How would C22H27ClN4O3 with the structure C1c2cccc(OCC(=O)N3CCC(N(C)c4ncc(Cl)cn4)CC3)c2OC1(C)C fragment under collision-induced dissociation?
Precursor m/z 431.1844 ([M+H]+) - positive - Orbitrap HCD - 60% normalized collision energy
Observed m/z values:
55.0540 16
56.0493 18
67.0540 6
82.0649 18
83.0727 13
84.0806 51
91.0540 5
96.0806 8
119.0854 7
124.0756 7
135.0440 100
144.0323 26
147.0805 10
149.0597 10
159.0803 6
177.0913 32
